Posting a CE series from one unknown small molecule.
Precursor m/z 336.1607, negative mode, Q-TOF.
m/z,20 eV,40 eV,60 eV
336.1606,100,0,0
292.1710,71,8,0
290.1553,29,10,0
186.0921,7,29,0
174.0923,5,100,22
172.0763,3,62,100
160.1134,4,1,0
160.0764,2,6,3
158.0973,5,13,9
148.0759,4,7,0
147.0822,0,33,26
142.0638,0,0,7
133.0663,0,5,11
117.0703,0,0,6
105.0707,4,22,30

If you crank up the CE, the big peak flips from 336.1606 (C21H22NO3-) to 172.0763 (C11H10NO-).
The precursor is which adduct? [M-H]-. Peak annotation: 292.1710 C20H22NO-; 290.1553 C20H20NO-; 186.0921 C12H12NO-; 174.0923 C11H12NO-; 172.0763 C11H10NO-; 158.0973 C11H12N-; 147.0822 C10H11O-; 133.0663 C9H9O-. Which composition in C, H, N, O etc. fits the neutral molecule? C21H23NO3. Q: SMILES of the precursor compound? Cc1ccc(C(=O)N2CCC(c3ccccc3C(=O)O)CC2)cc1C. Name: 2-[1-(3,4-dimethylbenzoyl)piperidin-4-yl]benzoic acid.
